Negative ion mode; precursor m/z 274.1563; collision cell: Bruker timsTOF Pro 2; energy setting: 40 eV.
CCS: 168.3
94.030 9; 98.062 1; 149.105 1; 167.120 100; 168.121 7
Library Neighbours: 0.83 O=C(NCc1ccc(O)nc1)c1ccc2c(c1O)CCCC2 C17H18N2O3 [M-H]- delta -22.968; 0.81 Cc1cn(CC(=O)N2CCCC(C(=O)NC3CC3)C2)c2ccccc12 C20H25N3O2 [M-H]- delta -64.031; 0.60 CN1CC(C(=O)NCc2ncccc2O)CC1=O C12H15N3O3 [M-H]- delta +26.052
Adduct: [M-H]-
Neutral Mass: 275.1634
Formula: C15H21N3O2
Groups: amide, secondary amine, pyridine, pyrrolidine
Smiles: O=C(NCc1ccc[nH]c1=O)C12CCCCC1NCC2
